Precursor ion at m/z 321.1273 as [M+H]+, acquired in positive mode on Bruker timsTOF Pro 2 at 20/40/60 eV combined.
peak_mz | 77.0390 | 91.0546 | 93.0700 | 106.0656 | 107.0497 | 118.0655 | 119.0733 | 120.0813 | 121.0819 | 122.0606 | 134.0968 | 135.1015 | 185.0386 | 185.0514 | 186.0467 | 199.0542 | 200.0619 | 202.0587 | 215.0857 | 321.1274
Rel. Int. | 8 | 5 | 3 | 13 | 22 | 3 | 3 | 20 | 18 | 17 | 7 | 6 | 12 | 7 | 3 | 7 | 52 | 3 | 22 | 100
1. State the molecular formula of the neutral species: C16H20N2O3S
2. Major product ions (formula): 215.0857 C9H15N2O2S+, 185.0514 C8H11NO2S+, 134.0968 C9H12N+, 122.0606 C7H8NO+, 120.0813 C8H10N+, 107.0497 C7H7O+, 106.0656 C7H8N+, 77.0390 C6H5+
3. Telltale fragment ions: 107.0497 = hydroxybenzyl; 91.0546 = benzyl/tropylium; 77.0390 = phenyl
4. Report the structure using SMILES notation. O=S(=O)(NCc1ccc(O)cc1)c1ccc(C)c(N(C)C)c1
5. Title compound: 3-(dimethylamino)-N-[(4-hydroxyphenyl)methyl]-4-methylbenzene-1-sulfonamide
